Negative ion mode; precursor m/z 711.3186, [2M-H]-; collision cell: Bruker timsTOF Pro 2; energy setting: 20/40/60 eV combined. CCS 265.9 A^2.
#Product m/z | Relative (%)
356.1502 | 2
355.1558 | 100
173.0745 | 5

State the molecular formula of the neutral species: C22H20N4O
Identify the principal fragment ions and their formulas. 355.1558 C22H19N4O-
Moieties: amide; benzene ring; indole; pyrazole
SMILES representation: Cc1ccc2cc(C(=O)N3CCc4c(cnn4-c4ccccc4)C3)[nH]c2c1
